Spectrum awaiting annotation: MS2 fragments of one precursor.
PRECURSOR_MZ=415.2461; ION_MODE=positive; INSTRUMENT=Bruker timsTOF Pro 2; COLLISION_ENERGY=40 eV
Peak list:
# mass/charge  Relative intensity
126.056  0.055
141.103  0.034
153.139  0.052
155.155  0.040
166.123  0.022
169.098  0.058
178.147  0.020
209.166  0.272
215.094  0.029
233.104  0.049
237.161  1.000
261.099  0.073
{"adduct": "[M+H]+", "formula": "C21H30N6O3", "smiles": "Cn1c(=O)n(C)c2nc(NC(=O)CCC(=O)N3CCN(C4CCCC4)CC3)ccc21"}
